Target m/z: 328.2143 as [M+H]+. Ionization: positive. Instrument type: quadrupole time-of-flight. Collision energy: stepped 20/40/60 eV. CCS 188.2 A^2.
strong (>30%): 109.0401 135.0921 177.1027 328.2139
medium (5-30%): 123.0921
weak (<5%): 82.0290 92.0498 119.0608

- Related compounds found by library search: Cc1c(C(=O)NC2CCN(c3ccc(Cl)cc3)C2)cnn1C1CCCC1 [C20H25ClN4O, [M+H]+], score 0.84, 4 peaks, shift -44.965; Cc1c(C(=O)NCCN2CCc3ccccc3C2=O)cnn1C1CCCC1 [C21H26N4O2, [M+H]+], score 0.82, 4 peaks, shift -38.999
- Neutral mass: 327.2059
- Possible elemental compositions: C15H26FN5O2 (-0.1 ppm), C10H27ClFN9 (+2.5 ppm), C18H25N5O (+3.4 ppm), C12H27F2N5O3 (-3.6 ppm); 15 CHNOPSFCl formulas within 10 ppm
- Which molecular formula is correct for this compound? C18H25N5O
- What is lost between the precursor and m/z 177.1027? C8H13N3
- Identify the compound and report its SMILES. Cc1c(C(=O)NCc2ncccc2N(C)C)cnn1C1CCCC1
